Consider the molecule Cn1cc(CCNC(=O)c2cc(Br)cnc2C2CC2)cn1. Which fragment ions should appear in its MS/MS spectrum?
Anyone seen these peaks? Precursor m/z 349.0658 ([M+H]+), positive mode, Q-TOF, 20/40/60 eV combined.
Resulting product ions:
223.9713	100%
109.0764	80%
349.0664	75%
117.0580	43%
195.9763	18%
145.0526	15%
82.0656	4%
90.0473	4%
194.9686	3%
116.0499	3%
89.0387	3%
